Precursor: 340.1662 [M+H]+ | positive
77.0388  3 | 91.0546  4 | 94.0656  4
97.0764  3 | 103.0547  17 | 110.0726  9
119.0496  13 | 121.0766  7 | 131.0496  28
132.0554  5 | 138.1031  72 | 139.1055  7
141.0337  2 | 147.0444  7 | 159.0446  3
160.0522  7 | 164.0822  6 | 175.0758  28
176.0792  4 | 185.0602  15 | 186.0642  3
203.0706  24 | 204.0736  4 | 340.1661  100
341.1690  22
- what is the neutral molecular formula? C19H21N3O3
- Top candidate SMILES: c1(NC(=O)C2CC2c2ccc3c(c2)OCCO3)c2c(nn1C)CCC2
- Which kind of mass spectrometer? Bruker timsTOF Pro 2
- Energy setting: 20/40/60 eV combined
- Collision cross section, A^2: 193.3
